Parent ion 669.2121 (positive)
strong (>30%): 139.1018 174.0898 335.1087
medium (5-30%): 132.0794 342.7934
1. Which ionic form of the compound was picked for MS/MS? [2M+H]+
2. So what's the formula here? C16H19ClN4S
3. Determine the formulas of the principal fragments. 335.1087 C16H20ClN4S+
4. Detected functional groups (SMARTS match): secondary amine, benzene ring, pyrrolidine, aryl chloride
5. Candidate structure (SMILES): C1CN(c2nnc(Cc3ccc(Cl)cc3)s2)CC2CCC1N2
6. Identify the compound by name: 3-{5-[(4-chlorophenyl)methyl]-1,3,4-thiadiazol-2-yl}-3,9-diazabicyclo[4.2.1]nonane
7. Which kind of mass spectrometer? Bruker timsTOF Pro 2
8. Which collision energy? 60 eV
9. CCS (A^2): 237.9
